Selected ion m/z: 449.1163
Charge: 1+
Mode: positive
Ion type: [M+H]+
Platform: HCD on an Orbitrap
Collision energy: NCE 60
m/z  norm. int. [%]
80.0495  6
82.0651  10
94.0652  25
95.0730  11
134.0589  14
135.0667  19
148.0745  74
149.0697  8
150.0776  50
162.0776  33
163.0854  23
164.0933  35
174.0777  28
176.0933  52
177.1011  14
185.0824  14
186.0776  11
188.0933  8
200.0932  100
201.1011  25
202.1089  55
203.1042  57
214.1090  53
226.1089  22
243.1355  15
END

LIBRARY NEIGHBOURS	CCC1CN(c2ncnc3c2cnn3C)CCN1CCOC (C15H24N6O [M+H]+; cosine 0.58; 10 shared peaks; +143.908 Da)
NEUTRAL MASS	448.1084
FORMULA	C19H21ClN6O3S
PRECURSOR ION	C19H22ClN6O3S+
SMILES	COc1ccc(Cl)cc1S(=O)(=O)N1CC2CN(c3ncnc4c3ncn4C)CC2C1
